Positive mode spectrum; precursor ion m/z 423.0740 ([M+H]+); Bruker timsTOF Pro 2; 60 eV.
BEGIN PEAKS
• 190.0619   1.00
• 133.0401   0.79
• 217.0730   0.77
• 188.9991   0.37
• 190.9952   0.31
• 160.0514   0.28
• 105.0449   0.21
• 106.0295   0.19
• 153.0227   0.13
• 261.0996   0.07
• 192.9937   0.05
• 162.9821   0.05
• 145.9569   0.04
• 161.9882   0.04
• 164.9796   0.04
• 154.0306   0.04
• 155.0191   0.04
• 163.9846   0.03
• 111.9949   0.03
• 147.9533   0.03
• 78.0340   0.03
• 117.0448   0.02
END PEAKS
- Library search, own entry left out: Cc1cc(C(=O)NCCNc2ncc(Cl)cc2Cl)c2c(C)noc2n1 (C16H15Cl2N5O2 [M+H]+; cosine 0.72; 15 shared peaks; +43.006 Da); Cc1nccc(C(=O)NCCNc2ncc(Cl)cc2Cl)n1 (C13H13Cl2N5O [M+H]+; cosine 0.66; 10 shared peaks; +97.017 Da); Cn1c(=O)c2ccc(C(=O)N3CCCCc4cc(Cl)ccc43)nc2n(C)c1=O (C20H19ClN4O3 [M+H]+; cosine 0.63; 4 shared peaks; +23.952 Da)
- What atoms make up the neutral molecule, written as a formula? C17H16Cl2N6O3
- Can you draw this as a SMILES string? C(CNC(=O)c1ccc2c(=O)n(C)c(=O)n(C)c2n1)Nc1ncc(Cl)cc1Cl
